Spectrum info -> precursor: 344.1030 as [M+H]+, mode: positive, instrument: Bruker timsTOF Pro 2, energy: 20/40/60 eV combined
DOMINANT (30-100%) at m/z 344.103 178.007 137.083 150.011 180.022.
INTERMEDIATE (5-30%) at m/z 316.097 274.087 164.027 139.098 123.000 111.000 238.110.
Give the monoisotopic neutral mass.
343.0948
What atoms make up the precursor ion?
C15H15ClN7O+
m/z 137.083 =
C6H9N4+
What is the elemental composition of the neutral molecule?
C15H14ClN7O
Deduced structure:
Cc1nnc2n1CCN(C(=O)c1cn(-c3ccccc3Cl)nn1)C2
Chemical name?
1-(2-chlorophenyl)-4-{3-methyl-5H,6H,7H,8H-[1,2,4]triazolo[4,3-a]pyrazine-7-carbonyl}-1H-1,2,3-triazole
